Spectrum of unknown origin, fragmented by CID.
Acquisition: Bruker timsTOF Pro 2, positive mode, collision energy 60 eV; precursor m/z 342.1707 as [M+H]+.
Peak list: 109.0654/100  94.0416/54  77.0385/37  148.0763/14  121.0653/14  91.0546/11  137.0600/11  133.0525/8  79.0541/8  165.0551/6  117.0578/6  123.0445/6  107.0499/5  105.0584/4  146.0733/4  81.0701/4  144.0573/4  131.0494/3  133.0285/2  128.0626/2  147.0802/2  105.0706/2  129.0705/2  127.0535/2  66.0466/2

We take [M+H]+, so the intact neutral weighs 342.1707 - 1.0073 = 341.1634 Da.
Against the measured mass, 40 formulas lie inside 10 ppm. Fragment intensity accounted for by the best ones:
C13H23N7O2S +0.1 ppm, 100%
C20H23NO4 +2.1 ppm, 99%
C14H24N5O3P +5.1 ppm, 100%
C20H23NO4 or C13H23N7O2S? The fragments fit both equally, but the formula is C20H23NO4 (+2.1 ppm, RDBE 10).
Fragments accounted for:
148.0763 C9H10NO+, loss of C11H14O3
137.0600 C8H9O2+, loss of C12H15NO2
133.0525 C8H7NO+, loss of C12H17O3
121.0653 C8H9O+, loss of C12H15NO3
109.0654 C7H9O+, loss of C13H15NO3
94.0416 C6H6O+, loss of C14H18NO3
91.0546 C7H7+, loss of C13H17NO4; benzyl/tropylium
79.0541 C6H7+, loss of C14H17NO4
77.0385 C6H5+, loss of C14H19NO4; phenyl
Compound: COc1ccc(C2CCN(C(C(=O)O)c3cccc(OC)c3)C2)cc1; Formula: C20H23NO4
Note: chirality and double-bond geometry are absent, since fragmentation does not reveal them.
